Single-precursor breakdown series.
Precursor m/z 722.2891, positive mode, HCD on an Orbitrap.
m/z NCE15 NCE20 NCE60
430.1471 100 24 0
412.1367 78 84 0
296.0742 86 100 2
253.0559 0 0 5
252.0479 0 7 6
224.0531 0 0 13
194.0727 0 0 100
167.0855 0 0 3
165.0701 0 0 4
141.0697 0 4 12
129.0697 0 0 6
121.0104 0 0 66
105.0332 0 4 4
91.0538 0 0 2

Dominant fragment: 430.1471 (C26H24NO3S+) at low energy, 194.0727 (C14H10O+) at high energy.
Which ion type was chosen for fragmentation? [M+H]+
Annotated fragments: 430.1471 C26H24NO3S+; 412.1367 C26H22NO2S+; 296.0742 C17H14NO2S+; 224.0531 C14H10NS+; 194.0727 C14H10O+; 141.0697 C11H9+
Predicted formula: C41H43N3O7S
What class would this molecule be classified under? Oxazoles
Canonical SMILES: O=C(CCCCCCC(=O)Nc1ccc(C2OC(CSc3nc(-c4ccccc4)c(-c4ccccc4)o3)CC(c3ccc(CO)cc3)O2)cc1)NO
Molecule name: Tubacin
